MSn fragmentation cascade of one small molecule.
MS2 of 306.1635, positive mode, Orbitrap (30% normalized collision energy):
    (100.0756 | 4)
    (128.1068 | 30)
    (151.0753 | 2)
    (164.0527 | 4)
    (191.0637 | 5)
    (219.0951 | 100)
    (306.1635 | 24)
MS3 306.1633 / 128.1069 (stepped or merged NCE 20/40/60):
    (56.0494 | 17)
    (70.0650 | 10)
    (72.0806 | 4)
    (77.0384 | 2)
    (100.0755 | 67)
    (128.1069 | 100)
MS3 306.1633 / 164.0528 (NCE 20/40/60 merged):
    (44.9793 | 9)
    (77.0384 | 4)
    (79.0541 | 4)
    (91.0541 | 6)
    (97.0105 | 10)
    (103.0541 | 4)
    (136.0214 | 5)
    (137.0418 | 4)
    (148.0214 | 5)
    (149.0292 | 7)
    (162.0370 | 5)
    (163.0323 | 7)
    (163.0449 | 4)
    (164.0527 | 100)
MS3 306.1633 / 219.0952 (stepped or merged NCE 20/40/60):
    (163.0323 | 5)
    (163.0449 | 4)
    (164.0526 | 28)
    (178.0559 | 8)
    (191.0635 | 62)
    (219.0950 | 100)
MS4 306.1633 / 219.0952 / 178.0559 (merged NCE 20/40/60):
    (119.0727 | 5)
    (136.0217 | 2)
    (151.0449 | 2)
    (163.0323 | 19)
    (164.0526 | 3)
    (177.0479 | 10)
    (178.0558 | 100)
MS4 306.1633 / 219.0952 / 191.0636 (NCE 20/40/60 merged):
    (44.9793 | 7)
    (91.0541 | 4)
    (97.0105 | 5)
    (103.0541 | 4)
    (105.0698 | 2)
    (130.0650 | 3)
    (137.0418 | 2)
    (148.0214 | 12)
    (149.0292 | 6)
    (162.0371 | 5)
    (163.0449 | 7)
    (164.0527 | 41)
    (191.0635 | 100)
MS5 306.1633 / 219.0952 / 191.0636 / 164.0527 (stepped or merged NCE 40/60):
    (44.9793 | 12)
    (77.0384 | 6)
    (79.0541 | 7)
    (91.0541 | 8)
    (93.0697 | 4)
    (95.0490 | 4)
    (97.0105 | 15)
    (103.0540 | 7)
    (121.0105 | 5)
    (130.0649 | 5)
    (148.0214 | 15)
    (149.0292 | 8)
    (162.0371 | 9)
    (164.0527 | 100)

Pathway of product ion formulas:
C16H24N3OS+, minus C9H10N2S gives C7H14NO+
C16H24N3OS+, minus C7H14N2O gives C9H10NS+
C16H24N3OS+, minus C4H9NO gives C12H15N2S+, minus C3H5 gives C9H10N2S+
C16H24N3OS+, minus C4H9NO gives C12H15N2S+, minus C2H4 gives C10H11N2S+, minus CHN gives C9H10NS+
Q: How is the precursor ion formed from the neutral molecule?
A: [M+H]+
Q: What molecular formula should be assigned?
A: C16H23N3OS
Q: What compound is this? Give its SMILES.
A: Cc1ccc2sc(NCCCN3CCOCC3)nc2c1C
